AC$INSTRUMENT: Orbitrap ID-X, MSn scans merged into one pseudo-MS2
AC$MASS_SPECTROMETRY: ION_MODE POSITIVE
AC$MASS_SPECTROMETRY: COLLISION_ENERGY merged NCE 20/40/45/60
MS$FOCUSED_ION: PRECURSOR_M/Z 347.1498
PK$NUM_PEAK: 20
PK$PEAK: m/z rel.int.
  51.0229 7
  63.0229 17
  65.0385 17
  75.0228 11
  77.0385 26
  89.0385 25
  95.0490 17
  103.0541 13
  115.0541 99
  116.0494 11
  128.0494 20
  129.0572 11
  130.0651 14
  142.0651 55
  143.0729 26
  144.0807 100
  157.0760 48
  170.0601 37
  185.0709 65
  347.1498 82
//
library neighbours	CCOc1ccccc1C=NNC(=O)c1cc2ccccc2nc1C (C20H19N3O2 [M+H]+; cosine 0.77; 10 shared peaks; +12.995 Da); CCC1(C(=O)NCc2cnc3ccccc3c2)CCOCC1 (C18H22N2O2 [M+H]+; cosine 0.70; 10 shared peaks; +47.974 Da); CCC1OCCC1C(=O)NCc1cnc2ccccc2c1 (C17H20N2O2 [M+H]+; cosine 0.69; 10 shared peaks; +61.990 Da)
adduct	[M+H]+
formula	C20H18N4O2
fragments	185.0709 C11H9N2O+, 144.0807 C10H10N+, 142.0651 C10H8N+
rdbe	14
groups	amide; benzene ring; pyridine
smiles	c1(NC(C)=O)ccc(C=NNC(=O)c2cc3ccccc3nc2C)cc1
